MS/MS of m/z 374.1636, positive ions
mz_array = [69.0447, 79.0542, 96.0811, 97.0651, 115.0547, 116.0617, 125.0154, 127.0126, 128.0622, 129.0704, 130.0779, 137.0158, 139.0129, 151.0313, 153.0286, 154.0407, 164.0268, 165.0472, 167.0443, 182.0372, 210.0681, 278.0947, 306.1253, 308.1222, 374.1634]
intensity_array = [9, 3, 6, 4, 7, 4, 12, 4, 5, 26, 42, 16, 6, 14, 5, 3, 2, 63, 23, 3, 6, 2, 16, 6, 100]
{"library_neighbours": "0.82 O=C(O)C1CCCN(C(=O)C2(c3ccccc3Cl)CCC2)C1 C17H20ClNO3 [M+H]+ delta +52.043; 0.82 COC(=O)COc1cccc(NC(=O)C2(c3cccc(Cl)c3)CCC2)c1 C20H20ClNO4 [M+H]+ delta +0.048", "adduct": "[M+H]+", "formula": "C20H24ClN3O2", "diagnostic_ions": "125.0154 = chlorobenzyl", "smiles": "O=C(NC1CC(Cn2ccnc2)CC1O)C1(c2ccccc2Cl)CCC1", "instrument": "Bruker timsTOF Pro 2", "collision_energy": "stepped 20/40/60 eV", "ccs": "192.6"}
